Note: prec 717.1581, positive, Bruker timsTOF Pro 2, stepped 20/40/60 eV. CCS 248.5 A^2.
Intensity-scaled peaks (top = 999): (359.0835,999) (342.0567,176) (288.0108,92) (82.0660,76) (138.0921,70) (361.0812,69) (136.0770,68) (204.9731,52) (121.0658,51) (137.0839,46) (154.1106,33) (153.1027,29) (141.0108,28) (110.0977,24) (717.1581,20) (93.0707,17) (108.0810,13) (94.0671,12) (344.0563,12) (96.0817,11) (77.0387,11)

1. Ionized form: [2M+H]+
2. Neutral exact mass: 358.0754
3. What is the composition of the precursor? C30H39Cl2N4O8S2+
4. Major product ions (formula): 342.0567 C15H17ClNO4S+; 154.1106 C8H14N2O+; 138.0921 C8H12NO+; 136.0770 C8H10NO+; 121.0658 C8H9O+; 82.0660 C5H8N+
5. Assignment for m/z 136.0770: C8H10NO+
6. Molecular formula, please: C15H19ClN2O4S
7. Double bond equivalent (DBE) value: 7
8. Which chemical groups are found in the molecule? lactam; methoxy; sulfonamide; benzene ring; aryl chloride
9. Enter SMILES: COc1ccc(Cl)c(S(=O)(=O)NC2CCC(=O)NC2C2CC2)c1
